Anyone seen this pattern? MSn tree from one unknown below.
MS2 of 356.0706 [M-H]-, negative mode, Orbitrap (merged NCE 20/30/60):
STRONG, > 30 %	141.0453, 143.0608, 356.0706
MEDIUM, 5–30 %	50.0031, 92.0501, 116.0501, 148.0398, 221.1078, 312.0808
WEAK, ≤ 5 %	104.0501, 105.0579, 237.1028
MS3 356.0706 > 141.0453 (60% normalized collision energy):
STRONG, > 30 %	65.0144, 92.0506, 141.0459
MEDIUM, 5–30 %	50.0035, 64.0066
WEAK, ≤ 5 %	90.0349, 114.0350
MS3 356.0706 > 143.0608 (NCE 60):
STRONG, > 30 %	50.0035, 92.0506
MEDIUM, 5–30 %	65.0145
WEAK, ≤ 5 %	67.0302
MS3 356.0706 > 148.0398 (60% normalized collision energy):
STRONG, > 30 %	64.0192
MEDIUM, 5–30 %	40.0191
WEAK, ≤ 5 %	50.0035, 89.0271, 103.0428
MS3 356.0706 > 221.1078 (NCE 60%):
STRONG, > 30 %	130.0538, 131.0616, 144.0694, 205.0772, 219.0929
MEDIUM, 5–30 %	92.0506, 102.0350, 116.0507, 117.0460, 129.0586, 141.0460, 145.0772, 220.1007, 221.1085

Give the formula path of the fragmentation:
C17H14N3O4S- -(C8H9NO4S)-> C9H5N2-
C17H14N3O4S- -(C8H7NO4S)-> C9H7N2-
C17H14N3O4S- -(C9H8N2O2S)-> C8H6NO2-
Which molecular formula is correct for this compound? C17H15N3O4S
Report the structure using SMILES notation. Cc1cc(NS(=O)(=O)c2cnn(-c3ccccc3)c2)cc(C(=O)O)c1
